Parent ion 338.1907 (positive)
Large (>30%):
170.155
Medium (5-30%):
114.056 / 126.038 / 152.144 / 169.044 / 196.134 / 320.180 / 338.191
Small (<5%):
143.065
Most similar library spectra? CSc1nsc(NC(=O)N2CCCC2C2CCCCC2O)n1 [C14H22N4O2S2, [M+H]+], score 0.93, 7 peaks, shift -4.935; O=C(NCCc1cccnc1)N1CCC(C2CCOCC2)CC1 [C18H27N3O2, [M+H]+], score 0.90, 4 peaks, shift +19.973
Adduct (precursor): [M+H]+
Which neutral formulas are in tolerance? C17H27N3O2S (+3.0 ppm), C14H25F2N3O4 (+6.3 ppm), C10H24FN9OS (+7.6 ppm); 28 CHNOPSFCl formulas within 10 ppm
What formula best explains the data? C17H27N3O2S
Assign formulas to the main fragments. 196.134 C11H18NO2+, 170.155 C10H20NO+, 169.044 C7H9N2OS+
Total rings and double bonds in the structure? 6
Functional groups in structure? alcohol; urea; pyrrolidine; thiazole
Candidate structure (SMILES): CCC(NC(=O)N1CCCC1C1CCCCC1O)c1nccs1
Instrument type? Bruker timsTOF Pro 2
CE: 20 eV
